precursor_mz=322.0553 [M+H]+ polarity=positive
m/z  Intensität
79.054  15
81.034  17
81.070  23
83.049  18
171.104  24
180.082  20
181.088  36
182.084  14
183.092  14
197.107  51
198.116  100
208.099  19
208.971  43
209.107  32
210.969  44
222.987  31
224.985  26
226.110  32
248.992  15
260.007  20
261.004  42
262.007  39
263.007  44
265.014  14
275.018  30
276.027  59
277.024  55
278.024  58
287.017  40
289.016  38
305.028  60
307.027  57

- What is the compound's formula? C14H16BrN3O
- Assigned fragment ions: 305.028 C14H14BrN2O+; 276.027 C13H13BrN2+; 263.007 C13H12BrO+; 198.116 C13H14N2+; 197.107 C13H13N2+
- Elucidated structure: NC(=O)CC1CCCN(c2ccc(Br)cc2C#N)C1
- Name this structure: 2-[1-(4-bromo-2-cyanophenyl)piperidin-3-yl]acetamide
- Instrument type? Bruker timsTOF Pro 2
- Which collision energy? 40 eV
- CCS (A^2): 163.2
